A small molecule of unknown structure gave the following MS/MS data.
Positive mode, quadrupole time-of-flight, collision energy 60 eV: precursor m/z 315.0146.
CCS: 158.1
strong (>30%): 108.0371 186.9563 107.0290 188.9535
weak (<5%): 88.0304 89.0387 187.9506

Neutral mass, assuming [M+H-NH3]+: 315.0146 + 16.0193 = 331.0339 Da.
The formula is C12H15BrFN3O2 (+2.1 ppm, RDBE 6).
Formulas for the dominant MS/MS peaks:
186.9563 C7H5BrF+, loss of C5H8N2O2
108.0371 C7H5F+, loss of C5H8BrN2O2
107.0290 C7H4F+, loss of C5H9BrN2O2
Formula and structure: C12H15BrFN3O2; CN(CCC(=O)NC(N)=O)Cc1cc(Br)ccc1F
